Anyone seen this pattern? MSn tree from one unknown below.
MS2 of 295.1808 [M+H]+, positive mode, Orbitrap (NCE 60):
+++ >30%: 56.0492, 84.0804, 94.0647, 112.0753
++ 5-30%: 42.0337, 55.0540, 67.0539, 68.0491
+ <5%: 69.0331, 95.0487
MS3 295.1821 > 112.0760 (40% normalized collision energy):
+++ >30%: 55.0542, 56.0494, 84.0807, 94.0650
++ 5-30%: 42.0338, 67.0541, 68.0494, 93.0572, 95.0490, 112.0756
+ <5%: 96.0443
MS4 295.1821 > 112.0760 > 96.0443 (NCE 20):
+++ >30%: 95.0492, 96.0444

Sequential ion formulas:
C19H23N2O+ -(C13H13N)-> C6H10NO+ -(CH4)-> C5H6NO+
formula	C19H22N2O
smiles	O=C(Nc1ccccc1Cc1ccccc1)C1CCNCC1
